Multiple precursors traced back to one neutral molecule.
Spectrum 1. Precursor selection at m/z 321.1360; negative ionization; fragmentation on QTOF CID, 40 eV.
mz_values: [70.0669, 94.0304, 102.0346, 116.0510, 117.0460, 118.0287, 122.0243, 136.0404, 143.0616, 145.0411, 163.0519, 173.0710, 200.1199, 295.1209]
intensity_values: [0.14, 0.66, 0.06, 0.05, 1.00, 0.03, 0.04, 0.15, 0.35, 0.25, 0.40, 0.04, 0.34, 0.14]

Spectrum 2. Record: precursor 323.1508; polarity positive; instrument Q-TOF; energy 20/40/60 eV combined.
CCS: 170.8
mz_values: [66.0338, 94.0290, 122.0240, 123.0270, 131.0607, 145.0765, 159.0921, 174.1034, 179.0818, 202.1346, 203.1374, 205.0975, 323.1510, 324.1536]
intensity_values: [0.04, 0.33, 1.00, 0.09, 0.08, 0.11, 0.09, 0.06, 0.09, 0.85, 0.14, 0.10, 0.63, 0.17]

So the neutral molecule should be 322.1433 from 321.1360 as [M-H]-, 322.1435 from 323.1508 as [M+H]+.
Question: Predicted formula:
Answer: C18H18N4O2
Question: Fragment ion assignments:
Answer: from the [M+H]+ precursor, 205.0975 C11H13N2O2+; 202.1346 C12H16N3+; 145.0765 C9H9N2+; 122.0240 C6H4NO2+; 94.0290 C5H4NO+
Question: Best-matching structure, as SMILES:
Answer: c1cccc(C#N)c1N1CCCN(C(=O)c2cccnc2O)CC1
